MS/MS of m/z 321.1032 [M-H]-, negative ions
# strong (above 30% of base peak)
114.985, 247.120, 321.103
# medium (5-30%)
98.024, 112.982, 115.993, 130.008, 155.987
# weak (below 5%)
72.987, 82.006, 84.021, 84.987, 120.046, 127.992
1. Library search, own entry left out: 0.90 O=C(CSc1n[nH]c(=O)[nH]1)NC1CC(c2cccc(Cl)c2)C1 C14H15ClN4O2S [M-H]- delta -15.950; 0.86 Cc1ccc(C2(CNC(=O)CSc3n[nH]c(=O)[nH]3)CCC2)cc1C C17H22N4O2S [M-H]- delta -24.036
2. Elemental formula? C14H18N4O3S
3. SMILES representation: c1cc(OC(C)C)ccc1CNC(=O)CSc1n[nH]c(=O)[nH]1
4. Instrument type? Bruker timsTOF Pro 2
5. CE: 20/40/60 eV combined
6. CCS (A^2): 178.5
